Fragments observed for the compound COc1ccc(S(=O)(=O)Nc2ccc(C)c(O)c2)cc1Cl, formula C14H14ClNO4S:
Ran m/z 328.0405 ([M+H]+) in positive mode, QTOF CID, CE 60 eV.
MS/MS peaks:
122.0605:100 123.0679:45 94.0654:19 106.0658:9 95.0731:5 105.0559:3 105.0343:3 77.0395:3
Ion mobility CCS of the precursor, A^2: 168.7
